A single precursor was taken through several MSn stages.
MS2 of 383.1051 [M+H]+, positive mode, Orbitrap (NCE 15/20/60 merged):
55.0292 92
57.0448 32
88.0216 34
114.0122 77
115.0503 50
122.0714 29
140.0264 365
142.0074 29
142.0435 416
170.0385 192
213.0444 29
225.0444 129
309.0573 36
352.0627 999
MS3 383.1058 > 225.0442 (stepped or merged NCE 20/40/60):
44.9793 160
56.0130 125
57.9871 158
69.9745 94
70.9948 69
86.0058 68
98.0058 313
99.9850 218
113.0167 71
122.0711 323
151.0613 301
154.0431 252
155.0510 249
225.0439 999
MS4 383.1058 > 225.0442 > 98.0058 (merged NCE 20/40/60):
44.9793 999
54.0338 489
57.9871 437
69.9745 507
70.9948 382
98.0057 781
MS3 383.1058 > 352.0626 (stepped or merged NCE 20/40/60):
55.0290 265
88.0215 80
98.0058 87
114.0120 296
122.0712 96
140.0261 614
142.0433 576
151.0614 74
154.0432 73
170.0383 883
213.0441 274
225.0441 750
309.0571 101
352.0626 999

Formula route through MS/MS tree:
C15H20ClN6O2S+ -(C7H11ClN2)-> C8H9N4O2S+
C15H20ClN6O2S+ -(CH5N)-> C14H15ClN5O2S+
Empirical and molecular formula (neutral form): C15H19ClN6O2S. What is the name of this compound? N-[({5-[(3-chloroanilino)methyl]-4-ethyl-4H-1,2,4-triazol-3-yl}sulfanyl)acetyl]-N'-methylurea. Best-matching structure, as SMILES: CCn1c(CNc2cccc(Cl)c2)nnc1SCC(=O)NC(=O)NC.
